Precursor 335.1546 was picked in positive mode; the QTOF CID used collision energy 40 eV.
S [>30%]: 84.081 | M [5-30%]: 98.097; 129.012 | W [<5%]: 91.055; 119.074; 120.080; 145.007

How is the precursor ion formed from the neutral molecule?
[M+H]+
Neutral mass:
334.1463
Give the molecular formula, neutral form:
C16H22N4O2S
What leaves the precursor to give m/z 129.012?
C12H18N2O
How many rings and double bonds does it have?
8
functional_groups:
tertiary amine; aniline nitrogen; sulfonamide; benzene ring; pyrrolidine; pyrazole
SMILES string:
Cn1cc(S(=O)(=O)N(CCN2CCCC2)c2ccccc2)cn1
